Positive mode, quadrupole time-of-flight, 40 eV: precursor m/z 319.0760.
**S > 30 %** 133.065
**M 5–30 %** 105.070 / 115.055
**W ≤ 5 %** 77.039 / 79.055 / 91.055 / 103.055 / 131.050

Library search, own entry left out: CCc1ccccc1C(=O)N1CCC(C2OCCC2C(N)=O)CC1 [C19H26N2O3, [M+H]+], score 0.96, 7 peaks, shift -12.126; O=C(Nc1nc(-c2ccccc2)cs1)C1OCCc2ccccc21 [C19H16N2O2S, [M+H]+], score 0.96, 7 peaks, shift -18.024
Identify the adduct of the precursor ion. [M+H]+
Suggest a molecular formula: C15H14N2O4S
Exercise: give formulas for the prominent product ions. 133.065 C9H9O+, 115.055 C9H7+, 105.070 C8H9+, 103.055 C8H7+, 79.055 C6H7+
What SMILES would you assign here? c1(CNC(=O)C2OCCc3ccccc32)nc(C(=O)O)cs1
